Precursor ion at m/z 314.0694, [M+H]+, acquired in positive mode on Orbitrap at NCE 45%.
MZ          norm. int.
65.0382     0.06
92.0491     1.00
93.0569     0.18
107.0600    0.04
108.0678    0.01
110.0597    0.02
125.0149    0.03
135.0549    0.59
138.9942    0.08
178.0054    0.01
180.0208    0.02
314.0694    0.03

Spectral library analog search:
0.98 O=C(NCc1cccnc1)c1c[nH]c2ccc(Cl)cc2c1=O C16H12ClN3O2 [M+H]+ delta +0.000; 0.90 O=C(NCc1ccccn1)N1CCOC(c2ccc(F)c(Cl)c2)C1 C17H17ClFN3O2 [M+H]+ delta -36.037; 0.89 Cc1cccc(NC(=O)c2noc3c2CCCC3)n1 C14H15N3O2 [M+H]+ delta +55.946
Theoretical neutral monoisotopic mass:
313.0618
Which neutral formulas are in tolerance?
C11H9F2N5O4 (-0.4 ppm), C16H12ClN3O2 (+1.0 ppm), C13H16Cl2F3N (+3.0 ppm), C14H17ClNO3P (-4.3 ppm); 30 CHNOPSFCl formulas within 5 ppm
Empirical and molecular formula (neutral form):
C16H12ClN3O2
Degrees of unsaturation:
12
What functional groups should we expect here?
amide, benzene ring, pyridine, aryl chloride
Q: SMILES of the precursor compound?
O=C(NCc1cccnc1)c1cc(-c2ccccc2Cl)on1
Assigned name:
5-(2-chlorophenyl)-N-(pyridin-3-ylmethyl)-1,2-oxazole-3-carboxamide
